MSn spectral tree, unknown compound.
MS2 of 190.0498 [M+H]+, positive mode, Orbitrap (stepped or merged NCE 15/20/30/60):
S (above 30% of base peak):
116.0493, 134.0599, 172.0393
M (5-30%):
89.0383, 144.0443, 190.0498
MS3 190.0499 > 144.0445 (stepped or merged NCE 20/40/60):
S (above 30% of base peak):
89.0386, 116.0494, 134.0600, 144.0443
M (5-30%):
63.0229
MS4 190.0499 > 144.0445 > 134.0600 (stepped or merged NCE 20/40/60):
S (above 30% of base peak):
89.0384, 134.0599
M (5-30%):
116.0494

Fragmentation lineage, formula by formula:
C10H8NO3+ -(CH2O2)-> C9H6NO+
{"formula": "C10H7NO3", "smiles": "O=C(O)c1ccc2cccnc2c1O", "name": "8-hydroxyquinoline-7-carboxylic acid"}
